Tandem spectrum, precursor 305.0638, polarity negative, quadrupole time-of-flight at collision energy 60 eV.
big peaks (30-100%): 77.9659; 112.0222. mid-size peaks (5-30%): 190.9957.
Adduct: [M-H]-
Formula: C11H18N2O4S2
Fragments: 190.9957 C5H7N2O2S2-; 112.0222 C5H6NS-; 77.9659 NO2S-
Rdbe: 4
Smiles: CCc1ncc(S(=O)(=O)NC(CC(C)C)C(=O)O)s1
